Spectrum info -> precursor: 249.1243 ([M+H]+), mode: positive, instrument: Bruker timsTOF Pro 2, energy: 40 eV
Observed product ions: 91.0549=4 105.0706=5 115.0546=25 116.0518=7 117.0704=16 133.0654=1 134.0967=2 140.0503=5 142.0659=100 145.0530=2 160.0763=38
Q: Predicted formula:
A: C13H16N2O3
Q: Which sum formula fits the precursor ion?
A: C13H17N2O3+
Q: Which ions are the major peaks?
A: 160.0763 C10H10NO+, 142.0659 C10H8N+, 117.0704 C9H9+, 116.0518 C8H6N+, 115.0546 C9H7+
Q: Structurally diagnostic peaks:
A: 91.0549 = benzyl/tropylium
Q: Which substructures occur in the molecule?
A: carboxylic acid; urea; benzene ring
Q: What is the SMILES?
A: O=C(O)CCNC(=O)N1CCc2ccccc2C1
